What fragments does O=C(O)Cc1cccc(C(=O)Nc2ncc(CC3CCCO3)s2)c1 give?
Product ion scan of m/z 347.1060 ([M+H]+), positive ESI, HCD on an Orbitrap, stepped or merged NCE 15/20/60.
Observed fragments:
DOMINANT, above 30% of base peak: [79.054 [C6H7+],107.049 [C7H7O+],163.039 [C9H7O3+],347.106 [C17H19N2O4S+]]
INTERMEDIATE, 5-30%: [89.038 [C7H5+],95.049,135.044 [C8H7O2+]]
MINOR, below 5%: [71.049 [C4H7O+],329.095 [C17H17N2O3S+]]
